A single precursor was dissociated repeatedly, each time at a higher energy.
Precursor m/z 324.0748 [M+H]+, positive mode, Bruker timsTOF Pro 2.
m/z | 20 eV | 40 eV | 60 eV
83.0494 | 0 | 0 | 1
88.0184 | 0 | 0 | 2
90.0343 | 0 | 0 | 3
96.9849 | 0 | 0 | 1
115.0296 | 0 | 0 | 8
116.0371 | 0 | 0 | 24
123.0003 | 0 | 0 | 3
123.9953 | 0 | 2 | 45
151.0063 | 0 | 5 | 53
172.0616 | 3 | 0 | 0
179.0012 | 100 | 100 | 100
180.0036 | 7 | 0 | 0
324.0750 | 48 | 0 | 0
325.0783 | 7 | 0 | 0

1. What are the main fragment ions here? 179.0012 C8H4ClN2O+; 151.0063 C7H4ClN2+; 116.0371 C7H4N2+
2. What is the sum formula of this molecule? C14H14ClN3O4
3. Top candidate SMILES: O=C(c1cnn2cccc(Cl)c12)N1CCC(O)(C(=O)O)CC1
